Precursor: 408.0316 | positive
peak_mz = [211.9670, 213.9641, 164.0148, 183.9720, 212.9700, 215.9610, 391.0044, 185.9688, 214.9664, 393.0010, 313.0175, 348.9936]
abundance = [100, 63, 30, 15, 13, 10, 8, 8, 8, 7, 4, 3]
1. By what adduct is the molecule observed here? [M+H]+
2. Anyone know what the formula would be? C18H12Cl2FN3O3
3. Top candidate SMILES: Cc1onc(-c2ccc(Cl)cc2Cl)c1C(=O)Nc1ccc(F)c(C(N)=O)c1
4. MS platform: Bruker timsTOF Pro 2
5. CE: 40 eV
6. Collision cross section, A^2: 193.6
